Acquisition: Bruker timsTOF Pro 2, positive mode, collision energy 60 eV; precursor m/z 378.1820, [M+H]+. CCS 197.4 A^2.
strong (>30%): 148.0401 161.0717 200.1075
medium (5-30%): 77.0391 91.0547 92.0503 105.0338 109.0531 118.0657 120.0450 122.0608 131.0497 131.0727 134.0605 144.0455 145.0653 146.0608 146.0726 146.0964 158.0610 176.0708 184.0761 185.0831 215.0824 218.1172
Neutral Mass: 377.1739
Precursor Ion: C22H24N3O3+
Formula: C22H23N3O3
Rdbe: 13
Smiles: Cc1cccc2c(=O)n(CCC(=O)Nc3cccc4c3OC(C)(C)C4)cnc12
